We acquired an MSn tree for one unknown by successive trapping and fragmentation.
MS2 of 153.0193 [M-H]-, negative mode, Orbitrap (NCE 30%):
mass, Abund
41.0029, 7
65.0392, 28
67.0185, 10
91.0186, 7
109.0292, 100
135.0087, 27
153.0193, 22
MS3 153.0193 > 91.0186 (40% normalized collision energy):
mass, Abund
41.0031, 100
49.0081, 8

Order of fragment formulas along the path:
C7H5O4- -(CH2O3)-> C6H3O-
{"formula": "C7H6O4", "np_class": "Shikimates and Phenylpropanoids; Phenolic acids (C6-C1); Simple phenolic acids", "name": "2,6-DIHYDROXYBENZOIC ACID", "smiles": "O=C(O)c1c(O)cccc1O", "reported_from": "Olea europaea"}
